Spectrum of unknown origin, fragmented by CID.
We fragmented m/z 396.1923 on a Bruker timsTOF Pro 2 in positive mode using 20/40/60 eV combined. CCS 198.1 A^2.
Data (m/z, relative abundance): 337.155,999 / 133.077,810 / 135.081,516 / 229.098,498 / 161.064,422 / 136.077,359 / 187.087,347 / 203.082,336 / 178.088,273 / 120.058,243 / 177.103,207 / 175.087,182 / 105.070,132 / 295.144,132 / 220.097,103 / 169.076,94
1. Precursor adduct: [M+H]+
2. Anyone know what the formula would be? C22H25N3O4
3. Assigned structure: COc1ccc(C(CC(=O)Nc2ccc3c(c2)CCN3C(C)=O)NC(C)=O)cc1
